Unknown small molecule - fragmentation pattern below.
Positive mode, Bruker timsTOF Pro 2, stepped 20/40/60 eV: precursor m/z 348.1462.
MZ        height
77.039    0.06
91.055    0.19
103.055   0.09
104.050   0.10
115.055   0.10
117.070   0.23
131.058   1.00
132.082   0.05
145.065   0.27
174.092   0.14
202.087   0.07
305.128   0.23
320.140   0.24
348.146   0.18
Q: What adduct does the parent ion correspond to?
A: [M+H]+
Q: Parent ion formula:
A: C19H18N5O2+
Q: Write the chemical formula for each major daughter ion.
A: 145.065 C10H9O+, 117.070 C9H9+, 91.055 C7H7+
Q: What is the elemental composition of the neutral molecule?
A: C19H17N5O2
Q: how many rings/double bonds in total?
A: 14
Q: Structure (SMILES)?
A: CC1(c2ccccc2)CC(=O)N(Cc2nnnn2-c2ccccc2)C1=O
